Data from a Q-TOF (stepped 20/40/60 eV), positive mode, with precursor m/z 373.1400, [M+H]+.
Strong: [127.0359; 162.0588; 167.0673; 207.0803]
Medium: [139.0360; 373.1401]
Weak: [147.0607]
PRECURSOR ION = C17H23F2N2O3S+
FORMULA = C17H22F2N2O3S
SMILES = CN(CC(=O)NC1(c2c(F)cccc2F)CCC1)C1CCS(=O)(=O)C1
